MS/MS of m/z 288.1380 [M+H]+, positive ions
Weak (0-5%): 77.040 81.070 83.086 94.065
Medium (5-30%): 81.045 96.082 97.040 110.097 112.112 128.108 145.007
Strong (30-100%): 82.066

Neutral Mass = 287.1304
Candidate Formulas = C12H21N3O3S (+1.3 ppm), C10H23F2N3S2 (+2.0 ppm), C9H19F2N3O5 (+5.0 ppm), C10H20F3N3OS (+9.8 ppm); 28 CHNOPSFCl formulas within 10 ppm
Formula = C12H21N3O3S
Fragments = 145.007 C4H5N2O2S+; 128.108 C7H14NO+; 112.112 C7H14N+; 110.097 C7H12N+; 96.082 C6H10N+; 83.086 C6H11+; 82.066 C5H8N+; 81.045 C4H5N2+
Groups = methoxy; sulfonamide; pyrazole
Smiles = COCC1CCCN(S(=O)(=O)c2cnn(C)c2)CC1
Instrument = Bruker timsTOF Pro 2
Collision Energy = 60 eV
Ccs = 159.4
